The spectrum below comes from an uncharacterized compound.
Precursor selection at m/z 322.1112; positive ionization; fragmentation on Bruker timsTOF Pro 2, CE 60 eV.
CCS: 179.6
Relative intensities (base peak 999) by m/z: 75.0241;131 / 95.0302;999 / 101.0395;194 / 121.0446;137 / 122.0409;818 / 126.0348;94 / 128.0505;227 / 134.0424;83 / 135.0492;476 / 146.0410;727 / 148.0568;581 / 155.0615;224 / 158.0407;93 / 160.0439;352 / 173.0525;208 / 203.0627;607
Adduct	[M+H]+
Fragments	203.0627 C11H8FN2O+, 146.0410 C9H5FN+, 95.0302 C6H4F+
Formula	C17H12FN5O
Smiles	Cc1cn(-c2ccc(F)cc2)nc1C(=O)Nc1ccncc1C#N
